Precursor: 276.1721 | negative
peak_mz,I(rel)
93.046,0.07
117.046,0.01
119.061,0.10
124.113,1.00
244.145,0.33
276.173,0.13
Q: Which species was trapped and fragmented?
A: [M-H]-
Q: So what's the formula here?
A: C15H23N3O2
Q: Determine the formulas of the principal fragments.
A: 244.145 C14H18N3O-, 124.113 C8H14N-, 119.061 C7H7N2-, 93.046 C5H5N2-
Q: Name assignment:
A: 3-(2-methoxyethyl)-3-(2-methylcyclopentyl)-1-(pyridin-3-yl)urea
Q: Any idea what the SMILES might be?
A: COCCN(C(=O)Nc1cccnc1)C1CCCC1C
Q: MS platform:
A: Bruker timsTOF Pro 2
Q: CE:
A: stepped 20/40/60 eV
Q: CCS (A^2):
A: 170.5
